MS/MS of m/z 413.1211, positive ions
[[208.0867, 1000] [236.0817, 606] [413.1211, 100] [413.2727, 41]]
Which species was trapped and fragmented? [M+H]+
Give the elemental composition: C21H15F3N4O2
RDBE: 15
In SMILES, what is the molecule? O=C(Cn1c(-c2ccccn2)nc2ccccc21)Nc1ccc(OC(F)(F)F)cc1
Which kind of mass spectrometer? Orbitrap ID-X
Collision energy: NCE 30
